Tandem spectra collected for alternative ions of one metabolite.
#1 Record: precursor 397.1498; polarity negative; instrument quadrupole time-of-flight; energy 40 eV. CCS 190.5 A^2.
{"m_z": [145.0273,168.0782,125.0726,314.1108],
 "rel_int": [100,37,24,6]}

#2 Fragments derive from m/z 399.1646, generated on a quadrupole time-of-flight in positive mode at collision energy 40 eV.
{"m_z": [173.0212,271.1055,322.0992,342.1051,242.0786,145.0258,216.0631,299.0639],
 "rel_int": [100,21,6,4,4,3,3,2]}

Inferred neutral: 398.1571 from 397.1498 as [M-H]-, 398.1573 from 399.1646 as [M+H]+
formula	C18H21F3N4O3
fragments	from the [M+H]+ precursor, 322.0992 C15H14F2N3O3+; 271.1055 C13H14F3N2O+; 242.0786 C12H11F3NO+; 173.0212 C8H4F3O+; 145.0258 C7H4F3+
smiles	O=C(CN1CCN(C(=O)c2ccccc2C(F)(F)F)CC1)NC(=O)NC1CC1
name	3-cyclopropyl-1-(2-{4-[2-(trifluoromethyl)benzoyl]piperazin-1-yl}acetyl)urea
